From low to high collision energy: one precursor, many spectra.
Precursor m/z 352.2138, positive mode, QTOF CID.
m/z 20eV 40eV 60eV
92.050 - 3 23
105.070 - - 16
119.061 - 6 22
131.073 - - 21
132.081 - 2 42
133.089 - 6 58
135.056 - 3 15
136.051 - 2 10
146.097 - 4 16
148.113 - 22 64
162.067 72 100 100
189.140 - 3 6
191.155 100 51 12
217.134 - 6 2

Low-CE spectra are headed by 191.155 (C12H19N2+); high-CE spectra are headed by 162.067 (C8H8N3O+).
{"adduct": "[M+H]+", "formula": "C20H25N5O", "smiles": "Cc1cccc(N2CCN(C(=O)Nc3ccc(C4CC4)nn3)CC2)c1C", "name": "N-(6-cyclopropylpyridazin-3-yl)-4-(2,3-dimethylphenyl)piperazine-1-carboxamide"}
